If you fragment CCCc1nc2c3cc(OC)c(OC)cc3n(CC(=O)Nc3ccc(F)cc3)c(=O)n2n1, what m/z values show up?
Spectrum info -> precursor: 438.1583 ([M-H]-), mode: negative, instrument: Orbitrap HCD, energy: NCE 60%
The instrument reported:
HIGH [above 30% of base peak]: [243.0868, 257.1025]
MID [5-30%]: [110.0402, 215.0920, 242.0791, 257.0682, 258.1102, 297.0604, 336.1242]
LOW [below 5%]: [187.0864, 214.0838, 229.0710, 241.0716, 270.0502, 272.0902, 283.0814, 364.1189]
